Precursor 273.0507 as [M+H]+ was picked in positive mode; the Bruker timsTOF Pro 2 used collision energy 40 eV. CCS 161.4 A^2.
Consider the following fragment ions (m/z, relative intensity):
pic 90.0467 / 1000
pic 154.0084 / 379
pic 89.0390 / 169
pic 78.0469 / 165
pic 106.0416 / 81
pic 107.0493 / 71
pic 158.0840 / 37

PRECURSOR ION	C11H11F2N2O2S+
FRAGMENTS	158.0840 C10H10N2+, 90.0467 C7H6+, 89.0390 C7H5+, 78.0469 C6H6+
FORMULA	C11H10F2N2O2S
SMILES	S(=O)(=O)(c1ccc(Cn2cccn2)cc1)C(F)F
